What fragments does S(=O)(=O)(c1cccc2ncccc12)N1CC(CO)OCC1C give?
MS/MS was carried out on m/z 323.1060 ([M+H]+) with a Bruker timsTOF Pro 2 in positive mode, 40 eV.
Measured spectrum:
86.060:5[C4H8NO+] 100.076:3[C5H10NO+] 128.050:3[C9H6N+] 129.058:100[C9H7N+] 145.053:4 146.061:10 194.027:10[C9H8NO2S+] 323.107:5[C15H19N2O4S+]
